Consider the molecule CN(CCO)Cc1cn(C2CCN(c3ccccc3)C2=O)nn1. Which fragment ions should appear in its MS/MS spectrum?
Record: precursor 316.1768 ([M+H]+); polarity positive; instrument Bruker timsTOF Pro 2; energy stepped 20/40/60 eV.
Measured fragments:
86.061 508 | 100.076 320 | 104.050 316 | 112.076 683 | 132.081 314 | 160.076 999 | 213.103 458 | 316.178 734
CCS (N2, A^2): 178.6
